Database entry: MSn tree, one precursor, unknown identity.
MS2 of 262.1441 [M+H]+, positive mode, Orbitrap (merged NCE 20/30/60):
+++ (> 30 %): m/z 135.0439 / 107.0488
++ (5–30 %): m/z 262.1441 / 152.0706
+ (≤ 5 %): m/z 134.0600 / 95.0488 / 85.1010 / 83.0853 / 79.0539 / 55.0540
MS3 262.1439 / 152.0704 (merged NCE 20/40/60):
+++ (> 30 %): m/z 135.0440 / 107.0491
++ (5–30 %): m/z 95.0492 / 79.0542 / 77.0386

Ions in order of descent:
C15H20NO3+, minus C7H10O gives C8H10NO2+
1. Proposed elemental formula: C15H19NO3
2. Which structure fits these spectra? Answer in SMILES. O=C(CCC1CCC1)NCc1ccc(C(=O)O)cc1
